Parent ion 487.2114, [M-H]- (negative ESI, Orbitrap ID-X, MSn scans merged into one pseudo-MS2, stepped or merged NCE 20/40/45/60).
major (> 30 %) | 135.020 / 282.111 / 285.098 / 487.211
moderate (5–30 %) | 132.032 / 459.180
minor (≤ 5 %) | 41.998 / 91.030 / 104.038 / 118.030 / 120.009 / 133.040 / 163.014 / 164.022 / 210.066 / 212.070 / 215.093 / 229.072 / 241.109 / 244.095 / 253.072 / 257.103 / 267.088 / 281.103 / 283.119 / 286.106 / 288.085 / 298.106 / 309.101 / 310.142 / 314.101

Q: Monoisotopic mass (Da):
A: 488.2206
Q: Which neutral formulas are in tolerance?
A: C15H30F6N6O5 (+1.0 ppm), C16H32ClF3N10S (+2.9 ppm), C23H32N6O4S (-3.9 ppm), C21H26F2N10O2 (-4.4 ppm), C16H34F2N8O3S2 (+4.8 ppm); 121 CHNOPSFCl formulas within 5 ppm
Q: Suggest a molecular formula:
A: C23H32N6O4S
Q: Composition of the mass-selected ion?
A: C23H31N6O4S-
Q: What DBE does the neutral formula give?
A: 11
Q: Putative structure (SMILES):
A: CCCc1nc(C)c2c(=O)nc(-c3cc(S(=O)(=O)N4CCN(CC)CC4)ccc3OCC)[nH]n12
Q: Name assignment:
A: 2-[2-ethoxy-5-(4-ethylpiperazin-1-yl)sulfonylphenyl]-5-methyl-7-propyl-1H-imidazo[5,1-f][1,2,4]triazin-4-one
